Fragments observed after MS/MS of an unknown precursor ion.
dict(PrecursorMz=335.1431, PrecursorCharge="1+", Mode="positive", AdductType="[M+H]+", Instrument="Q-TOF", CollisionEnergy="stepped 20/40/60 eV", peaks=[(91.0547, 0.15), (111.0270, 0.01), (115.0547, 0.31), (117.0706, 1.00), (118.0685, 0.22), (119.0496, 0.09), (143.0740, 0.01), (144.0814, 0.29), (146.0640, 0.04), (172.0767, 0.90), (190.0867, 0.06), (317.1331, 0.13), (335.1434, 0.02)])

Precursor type [M+H]+; M(neutral) = 335.1431 - 1.0073 = 334.1358 Da.
Formula: C17H22N2O3S, +2.1 ppm, RDBE 8 (one of 63 candidates at 10 ppm).
The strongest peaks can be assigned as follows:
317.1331 C17H21N2O2S+, loss of water (H2O)
172.0767 C11H10NO+, loss of C6H13NO2S
144.0814 C10H10N+, loss of C7H13NO3S
118.0685 C5H12NS+, loss of C12H11NO3
91.0547 C7H7+, loss of C10H16N2O3S
Solution: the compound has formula C17H22N2O3S and SMILES Cc1ccc(-c2nc(CS(=O)CC(=O)NCC(C)C)co2)cc1.
